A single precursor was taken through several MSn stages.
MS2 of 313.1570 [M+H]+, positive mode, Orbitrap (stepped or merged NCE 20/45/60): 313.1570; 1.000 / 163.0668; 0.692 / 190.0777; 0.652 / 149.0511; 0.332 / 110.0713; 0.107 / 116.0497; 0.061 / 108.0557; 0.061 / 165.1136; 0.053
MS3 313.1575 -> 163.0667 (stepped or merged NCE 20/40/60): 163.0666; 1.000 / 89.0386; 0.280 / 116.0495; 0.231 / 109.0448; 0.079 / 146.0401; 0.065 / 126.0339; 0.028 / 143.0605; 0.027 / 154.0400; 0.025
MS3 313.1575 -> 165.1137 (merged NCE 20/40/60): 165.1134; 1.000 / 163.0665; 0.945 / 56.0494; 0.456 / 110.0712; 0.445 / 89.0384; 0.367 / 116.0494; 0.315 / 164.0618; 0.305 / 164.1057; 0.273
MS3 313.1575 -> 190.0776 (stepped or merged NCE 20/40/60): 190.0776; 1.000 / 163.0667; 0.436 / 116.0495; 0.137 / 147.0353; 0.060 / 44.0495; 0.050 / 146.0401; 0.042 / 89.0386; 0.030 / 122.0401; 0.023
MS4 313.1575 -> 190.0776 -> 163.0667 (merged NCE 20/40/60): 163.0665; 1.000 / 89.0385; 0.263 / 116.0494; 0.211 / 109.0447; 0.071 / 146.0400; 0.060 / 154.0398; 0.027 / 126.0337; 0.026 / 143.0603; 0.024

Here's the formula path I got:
C16H18FN6+ -(C8H5FN2)-> C8H13N4+
C16H18FN6+ -(C6H9N3)-> C10H9FN3+ -(CHN)-> C9H8FN2+
Give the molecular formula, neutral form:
C16H17FN6
Candidate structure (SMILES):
Cn1cc(N2CCN(c3ncnc4c(F)cccc34)CC2)cn1
